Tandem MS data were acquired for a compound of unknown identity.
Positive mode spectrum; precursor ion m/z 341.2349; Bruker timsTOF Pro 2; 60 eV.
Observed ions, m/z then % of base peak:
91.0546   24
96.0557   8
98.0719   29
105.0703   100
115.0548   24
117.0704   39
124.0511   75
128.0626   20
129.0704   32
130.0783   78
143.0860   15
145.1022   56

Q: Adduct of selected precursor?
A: [M+H]+
Q: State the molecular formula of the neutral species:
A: C20H28N4O
Q: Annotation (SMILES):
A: Cc1ccc(C2CCCN2C(=O)Nc2cc(C)nn2C(C)(C)C)cc1
